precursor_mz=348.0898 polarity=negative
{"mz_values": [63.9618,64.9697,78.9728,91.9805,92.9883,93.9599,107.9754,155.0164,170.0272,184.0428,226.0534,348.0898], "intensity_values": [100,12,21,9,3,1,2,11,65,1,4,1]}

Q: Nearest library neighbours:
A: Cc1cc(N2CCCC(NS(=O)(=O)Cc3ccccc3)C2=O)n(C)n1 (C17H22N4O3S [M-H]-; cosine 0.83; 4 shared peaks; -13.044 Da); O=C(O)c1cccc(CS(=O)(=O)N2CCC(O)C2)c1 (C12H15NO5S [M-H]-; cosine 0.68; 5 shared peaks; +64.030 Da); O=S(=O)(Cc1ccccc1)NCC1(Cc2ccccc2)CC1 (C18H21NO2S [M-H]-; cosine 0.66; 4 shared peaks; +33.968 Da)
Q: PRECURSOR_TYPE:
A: [M-H]-
Q: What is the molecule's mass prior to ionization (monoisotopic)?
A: 349.0984
Q: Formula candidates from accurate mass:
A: C10H13F6N5O2 (-0.8 ppm), C12H17ClF5N3O (-2.7 ppm), C17H19NO5S (-3.8 ppm); 45 CHNOPSFCl formulas within 5 ppm
Q: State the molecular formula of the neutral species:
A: C17H19NO5S
Q: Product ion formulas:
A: 170.0272 C7H8NO2S-, 155.0164 C7H7O2S-, 78.9728 HNO2S-, 64.9697 HO2S-, 63.9618 O2S-
Q: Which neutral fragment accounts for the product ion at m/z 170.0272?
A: C10H10O3
Q: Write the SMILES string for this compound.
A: CC(O)(CNS(=O)(=O)Cc1ccccc1)c1ccc2c(c1)OCO2
Q: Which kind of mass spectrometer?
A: Orbitrap ID-X
Q: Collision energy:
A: 45% (normalized)
